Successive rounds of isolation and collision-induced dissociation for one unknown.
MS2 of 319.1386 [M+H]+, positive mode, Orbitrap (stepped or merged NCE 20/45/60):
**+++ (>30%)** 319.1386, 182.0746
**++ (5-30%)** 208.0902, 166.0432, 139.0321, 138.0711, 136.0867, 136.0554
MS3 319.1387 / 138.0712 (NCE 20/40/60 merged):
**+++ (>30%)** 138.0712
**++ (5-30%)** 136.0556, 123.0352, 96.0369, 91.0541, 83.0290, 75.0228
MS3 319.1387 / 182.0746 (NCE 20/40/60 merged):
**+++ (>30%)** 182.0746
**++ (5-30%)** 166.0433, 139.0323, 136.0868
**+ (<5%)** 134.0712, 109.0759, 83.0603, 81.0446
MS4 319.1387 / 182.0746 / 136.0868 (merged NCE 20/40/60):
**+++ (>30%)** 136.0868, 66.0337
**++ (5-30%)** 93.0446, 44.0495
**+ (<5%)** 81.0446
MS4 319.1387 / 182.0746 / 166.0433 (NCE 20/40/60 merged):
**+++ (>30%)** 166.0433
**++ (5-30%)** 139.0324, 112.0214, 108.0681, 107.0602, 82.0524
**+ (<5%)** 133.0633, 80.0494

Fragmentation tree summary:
C16H20FN4S+, minus C8H11N3S gives C8H9FN+
C16H20FN4S+, minus C8H8FN gives C8H12N3S+, minus CH2S gives C7H10N3+
C16H20FN4S+, minus C8H8FN gives C8H12N3S+, minus CH4 gives C7H8N3S+
formula: C16H19FN4S
smiles: CSc1ncc(C)c(N2CCN(c3ccc(F)cc3)CC2)n1
name: 4-[4-(4-fluorophenyl)piperazin-1-yl]-5-methyl-2-(methylsulfanyl)pyrimidine
